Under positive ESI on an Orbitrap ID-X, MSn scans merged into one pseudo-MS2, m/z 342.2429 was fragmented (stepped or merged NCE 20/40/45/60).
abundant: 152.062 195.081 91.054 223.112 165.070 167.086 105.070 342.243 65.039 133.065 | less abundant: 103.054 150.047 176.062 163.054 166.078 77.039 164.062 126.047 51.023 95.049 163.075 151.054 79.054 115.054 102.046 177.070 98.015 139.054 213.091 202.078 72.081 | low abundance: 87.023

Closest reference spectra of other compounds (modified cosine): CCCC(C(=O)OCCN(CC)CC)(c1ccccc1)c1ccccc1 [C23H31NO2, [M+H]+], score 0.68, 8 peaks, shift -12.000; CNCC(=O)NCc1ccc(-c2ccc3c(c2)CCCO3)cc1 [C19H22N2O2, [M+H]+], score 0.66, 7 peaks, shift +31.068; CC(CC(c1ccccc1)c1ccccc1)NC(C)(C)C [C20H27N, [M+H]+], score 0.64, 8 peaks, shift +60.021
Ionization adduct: [M+H]+
Mass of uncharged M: 341.2355
What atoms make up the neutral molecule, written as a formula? C22H31NO2
Which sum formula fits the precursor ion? C22H32NO2+
Molecule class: Benzene and substituted derivatives / Diphenylmethanes
Common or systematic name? Desfesoterodine
Any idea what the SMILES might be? c1cccc(C(CCN(C(C)C)C(C)C)c2cc(CO)ccc2O)c1
